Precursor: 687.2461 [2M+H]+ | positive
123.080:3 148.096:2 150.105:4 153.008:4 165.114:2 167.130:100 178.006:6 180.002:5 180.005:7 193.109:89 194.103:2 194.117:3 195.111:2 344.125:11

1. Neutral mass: 343.1200
2. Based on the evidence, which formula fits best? C17H18ClN5O
3. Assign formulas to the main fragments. 193.109 C9H13N4O+; 178.006 C9H5ClNO+; 167.130 C8H15N4+; 153.008 C9HN2O+
4. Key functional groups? amide, benzene ring, indole, piperidine, aryl chloride
5. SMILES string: Cn1cnnc1C1CCN(C(=O)c2[nH]c3ccccc3c2Cl)CC1
6. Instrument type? Bruker timsTOF Pro 2
7. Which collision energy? 60 eV
8. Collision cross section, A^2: 255.3
